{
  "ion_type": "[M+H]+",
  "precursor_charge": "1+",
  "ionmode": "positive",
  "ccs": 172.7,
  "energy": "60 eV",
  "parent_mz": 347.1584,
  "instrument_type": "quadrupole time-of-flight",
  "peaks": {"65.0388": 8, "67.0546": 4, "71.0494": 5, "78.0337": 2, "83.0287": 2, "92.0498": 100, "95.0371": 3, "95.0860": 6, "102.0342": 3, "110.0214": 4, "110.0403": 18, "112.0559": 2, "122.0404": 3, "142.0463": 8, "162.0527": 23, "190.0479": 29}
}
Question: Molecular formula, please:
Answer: C16H21F3N2O3
Question: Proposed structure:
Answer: CCC1OCCCC1C(=O)NCc1cccnc1OCC(F)(F)F
